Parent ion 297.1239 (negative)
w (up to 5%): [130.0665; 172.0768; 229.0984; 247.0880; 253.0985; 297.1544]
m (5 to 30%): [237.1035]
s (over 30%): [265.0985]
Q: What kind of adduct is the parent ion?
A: [M-H]-
Q: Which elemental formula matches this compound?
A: C17H18N2O3
Q: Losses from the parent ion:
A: CH4O (methanol) to 265.0985
Q: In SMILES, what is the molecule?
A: C(OC)C(NC(=O)c1cc2cccc(C)c2[nH]1)c1ccco1
Q: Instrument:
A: Orbitrap ID-X
Q: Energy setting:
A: NCE 20%
